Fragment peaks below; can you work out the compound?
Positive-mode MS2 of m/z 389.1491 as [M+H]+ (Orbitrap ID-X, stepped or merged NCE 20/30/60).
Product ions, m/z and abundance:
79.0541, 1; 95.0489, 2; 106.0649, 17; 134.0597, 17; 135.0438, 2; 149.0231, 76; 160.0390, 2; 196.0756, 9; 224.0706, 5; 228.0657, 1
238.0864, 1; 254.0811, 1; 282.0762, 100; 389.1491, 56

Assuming [M+H]+, subtracting the adduct gives 389.1491 - 1.0073 = 388.1418 Da for the neutral.
We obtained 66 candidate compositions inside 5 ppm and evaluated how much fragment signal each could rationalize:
C23H20N2O4 -1.2 ppm, 100%
C16H17FN8O3 +2.7 ppm, 100%
C16H20N8O2S -3.0 ppm, 100%
Result: C23H20N2O4 (-1.2 ppm, RDBE 15). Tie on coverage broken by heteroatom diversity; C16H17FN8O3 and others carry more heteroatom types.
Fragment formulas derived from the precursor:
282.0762 C16H12NO4+, loss of C7H9N
224.0706 C14H10NO2+, loss of C9H11NO2
196.0756 C13H10NO+, loss of C10H11NO3
149.0231 C8H5O3+, loss of C15H16N2O
134.0597 C8H8NO+, loss of C15H13NO3
106.0649 C7H8N+, loss of C16H13NO4
Product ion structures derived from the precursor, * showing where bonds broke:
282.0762 *C(=O)c1ccc(C)c(NC(=O)c2ccc3c(c2)OCO3)c1
149.0231 *C(=O)c1ccc2c(c1)OCO2
134.0597 *C(=O)N(C)c1ccccc1
106.0649 *N(C)c1ccccc1
Record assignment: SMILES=c1(NC(=O)c2ccc3c(c2)OCO3)cc(C(=O)N(C)c2ccccc2)ccc1C; formula=C23H20N2O4
